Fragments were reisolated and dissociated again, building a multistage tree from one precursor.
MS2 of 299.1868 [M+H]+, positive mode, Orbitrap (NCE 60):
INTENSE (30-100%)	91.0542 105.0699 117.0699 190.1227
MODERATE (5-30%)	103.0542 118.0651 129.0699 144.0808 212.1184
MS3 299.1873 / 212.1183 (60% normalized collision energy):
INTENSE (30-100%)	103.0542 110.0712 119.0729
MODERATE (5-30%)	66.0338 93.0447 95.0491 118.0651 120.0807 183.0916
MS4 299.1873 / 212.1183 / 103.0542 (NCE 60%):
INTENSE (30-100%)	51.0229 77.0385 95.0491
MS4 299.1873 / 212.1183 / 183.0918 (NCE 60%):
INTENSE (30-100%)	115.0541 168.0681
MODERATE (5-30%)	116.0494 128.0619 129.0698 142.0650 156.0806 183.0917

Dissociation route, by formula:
C17H23N4O+, minus C4H9NO gives C13H14N3+, minus C5H7N3 gives C8H7+
C17H23N4O+, minus C4H9NO gives C13H14N3+, minus CH3N gives C12H11N2+
1. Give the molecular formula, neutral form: C17H22N4O
2. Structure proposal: Cc1cc(NC(CN2CCOCC2)c2ccccc2)ncn1
